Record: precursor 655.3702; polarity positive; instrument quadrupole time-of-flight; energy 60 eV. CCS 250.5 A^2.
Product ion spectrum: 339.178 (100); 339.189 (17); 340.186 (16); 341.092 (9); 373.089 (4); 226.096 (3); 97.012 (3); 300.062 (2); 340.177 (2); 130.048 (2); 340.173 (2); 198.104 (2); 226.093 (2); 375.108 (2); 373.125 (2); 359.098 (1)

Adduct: [2M+Na]+
Formula: C17H24N4O2
Precursor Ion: C34H48N8NaO4+
Smiles: COCC1(C(=O)NCc2nc3cc(C)ccc3n2C)CCCN1
